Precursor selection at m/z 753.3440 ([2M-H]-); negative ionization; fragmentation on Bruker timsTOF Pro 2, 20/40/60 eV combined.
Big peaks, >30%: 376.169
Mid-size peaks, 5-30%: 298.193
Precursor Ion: C38H53N6O6S2-
Formula: C19H27N3O3S
Rdbe: 8
Smiles: CC(C)(C)c1ccc2cc(C(=O)NC3CCCN(S(C)(=O)=O)C3)[nH]c2c1
